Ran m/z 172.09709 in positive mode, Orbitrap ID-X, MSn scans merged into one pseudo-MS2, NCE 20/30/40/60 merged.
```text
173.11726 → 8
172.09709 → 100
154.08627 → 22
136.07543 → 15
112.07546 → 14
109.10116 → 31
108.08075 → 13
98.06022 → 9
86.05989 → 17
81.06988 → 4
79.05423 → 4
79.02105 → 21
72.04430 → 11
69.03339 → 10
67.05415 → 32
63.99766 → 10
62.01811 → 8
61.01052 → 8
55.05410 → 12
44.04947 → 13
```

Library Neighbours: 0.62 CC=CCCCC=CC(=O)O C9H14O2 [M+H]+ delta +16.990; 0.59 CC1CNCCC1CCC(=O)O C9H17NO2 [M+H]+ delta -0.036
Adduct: [M+H-H2O]+
Formula: C8H15NO4
Fragments: 154.08627 C8H12NO2+, 136.07543 C8H10NO+, 112.07546 C6H10NO+, 86.05989 C4H8NO+, 67.05415 C5H7+
Np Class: Alkaloids; Lysine alkaloids; Indolizidine alkaloids
Smiles: OC1CN2CCC(O)C2C(O)C1O
Name: castanospermine
Reported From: Castanospermum australe
